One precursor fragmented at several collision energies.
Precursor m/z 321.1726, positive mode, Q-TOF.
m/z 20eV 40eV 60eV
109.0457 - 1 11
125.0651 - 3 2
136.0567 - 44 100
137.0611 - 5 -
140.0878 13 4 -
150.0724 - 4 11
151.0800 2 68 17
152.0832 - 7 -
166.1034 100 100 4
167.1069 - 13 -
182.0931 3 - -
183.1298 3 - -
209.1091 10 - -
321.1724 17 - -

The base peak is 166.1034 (C10H13FN+) when the collision energy is low and 136.0567 (C8H7FN+) when it is high.
Question: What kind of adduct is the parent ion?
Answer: [M+H]+
Question: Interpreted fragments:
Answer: 166.1034 C10H13FN+, 151.0800 C9H10FN+, 150.0724 C9H9FN+, 140.0878 C8H11FN+, 136.0567 C8H7FN+, 109.0457 C7H6F+
Question: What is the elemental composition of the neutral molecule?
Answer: C16H21FN4O2
Question: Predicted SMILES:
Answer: Cc1cc(CNC(=O)NC(C)c2cc(F)ccc2N(C)C)on1
